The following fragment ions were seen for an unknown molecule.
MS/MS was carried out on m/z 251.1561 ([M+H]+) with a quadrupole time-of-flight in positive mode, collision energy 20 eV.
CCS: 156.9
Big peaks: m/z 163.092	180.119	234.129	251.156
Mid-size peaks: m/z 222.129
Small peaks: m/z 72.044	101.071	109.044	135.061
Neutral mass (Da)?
250.1481
Which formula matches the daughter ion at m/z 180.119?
C11H15FN+
What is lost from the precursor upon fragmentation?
H3N (ammonia) to 234.129
What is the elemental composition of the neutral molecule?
C14H19FN2O
Anyone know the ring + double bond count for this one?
6
Structure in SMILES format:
CC1CC(c2ccccc2F)N(C(=O)CCN)C1
